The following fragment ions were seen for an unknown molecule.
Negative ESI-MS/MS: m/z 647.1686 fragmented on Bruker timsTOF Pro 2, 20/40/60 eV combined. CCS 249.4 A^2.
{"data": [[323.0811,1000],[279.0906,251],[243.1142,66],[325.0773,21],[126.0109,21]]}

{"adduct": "[2M-H]-", "neutral_mass": "324.0877", "precursor_ion": "C30H33Cl2N4O8-", "fragments": "323.0811 C15H16ClN2O4-; 279.0906 C14H16ClN2O2-; 243.1142 C14H15N2O2-", "formula": "C15H17ClN2O4", "rdbe": "8", "groups": "carboxylic acid, amide, lactam, benzene ring, aryl chloride", "smiles": "C(C(=O)Nc1cc(Cl)cc(C(=O)O)c1)N1CCCCCC1=O"}
